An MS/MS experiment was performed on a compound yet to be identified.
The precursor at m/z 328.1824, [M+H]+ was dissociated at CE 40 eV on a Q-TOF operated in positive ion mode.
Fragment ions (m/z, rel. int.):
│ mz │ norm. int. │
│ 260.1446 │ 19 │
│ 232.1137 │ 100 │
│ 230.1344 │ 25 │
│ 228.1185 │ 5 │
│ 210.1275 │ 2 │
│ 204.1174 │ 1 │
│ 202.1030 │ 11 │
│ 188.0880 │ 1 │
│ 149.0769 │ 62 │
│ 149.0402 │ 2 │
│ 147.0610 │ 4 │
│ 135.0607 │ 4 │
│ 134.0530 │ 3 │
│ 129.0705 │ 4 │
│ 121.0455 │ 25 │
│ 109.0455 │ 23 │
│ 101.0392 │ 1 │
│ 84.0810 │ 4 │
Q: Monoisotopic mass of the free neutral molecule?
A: 327.1747
Q: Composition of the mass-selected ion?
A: C19H23FN3O+
Q: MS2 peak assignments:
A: 232.1137 C14H15FNO+; 230.1344 C15H17FN+; 149.0769 C10H10F+; 121.0455 C8H6F+; 109.0455 C7H6F+
Q: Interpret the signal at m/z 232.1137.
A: C14H15FNO+
Q: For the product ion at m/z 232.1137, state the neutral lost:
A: C5H8N2
Q: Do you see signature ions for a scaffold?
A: 109.0455 = fluorobenzyl
Q: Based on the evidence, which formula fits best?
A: C19H22FN3O
Q: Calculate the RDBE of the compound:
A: 10
Q: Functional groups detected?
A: amide, benzene ring, pyrrolidine, pyrazole, aryl fluoride
Q: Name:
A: 1-({1-[1-(3-fluorophenyl)cyclobutanecarbonyl]pyrrolidin-2-yl}methyl)-1H-pyrazole
Q: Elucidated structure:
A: O=C(N1CCCC1Cn1cccn1)C1(c2cccc(F)c2)CCC1
